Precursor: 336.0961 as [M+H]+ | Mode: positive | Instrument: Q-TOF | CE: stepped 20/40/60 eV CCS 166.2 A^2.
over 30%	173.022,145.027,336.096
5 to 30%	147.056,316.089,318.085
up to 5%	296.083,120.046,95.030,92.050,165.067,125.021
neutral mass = 335.0882
formula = C16H12F3N3O2
groups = amide, benzene ring, furan, pyrimidine, trifluoromethyl
smiles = c1(C)oc2ncnc(NC(=O)c3ccccc3C(F)(F)F)c2c1C
